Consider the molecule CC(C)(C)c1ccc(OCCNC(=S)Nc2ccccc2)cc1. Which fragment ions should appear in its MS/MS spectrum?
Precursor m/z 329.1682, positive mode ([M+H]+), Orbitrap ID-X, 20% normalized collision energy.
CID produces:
mz,intensity,formula
194.1538,100,C12H20NO+
179.0637,99,C9H11N2S+
329.1681,60,C19H25N2OS+
44.0495,33,C2H6N+
94.0649,13,C6H8N+
138.0912,13,C8H12NO+
273.1059,8,C15H17N2OS+
136.0217,3,C7H6NS+
